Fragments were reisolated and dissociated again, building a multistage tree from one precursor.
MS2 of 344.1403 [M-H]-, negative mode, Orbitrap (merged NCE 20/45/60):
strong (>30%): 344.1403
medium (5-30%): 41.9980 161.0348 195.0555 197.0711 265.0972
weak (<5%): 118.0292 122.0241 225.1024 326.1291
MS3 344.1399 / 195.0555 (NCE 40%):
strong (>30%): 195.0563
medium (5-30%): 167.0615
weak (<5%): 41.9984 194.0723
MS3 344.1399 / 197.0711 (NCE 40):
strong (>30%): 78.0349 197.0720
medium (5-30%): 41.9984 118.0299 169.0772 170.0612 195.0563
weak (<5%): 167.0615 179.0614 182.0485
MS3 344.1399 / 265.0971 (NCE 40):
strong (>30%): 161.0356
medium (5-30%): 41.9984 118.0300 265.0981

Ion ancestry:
C21H18N3O2-, minus C9H11NO gives C12H7N2O-
C21H18N3O2-, minus C9H9NO gives C12H9N2O-
C21H18N3O2-, minus C5H5N gives C16H13N2O2-
Q: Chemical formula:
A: C21H19N3O2
Q: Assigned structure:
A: c1ncccc1C(=O)Nc1ccccc1C(=O)NC(C)c1ccccc1
Q: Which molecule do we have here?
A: N-(2-{[(1-phenylethyl)amino]carbonyl}phenyl)nicotinamide
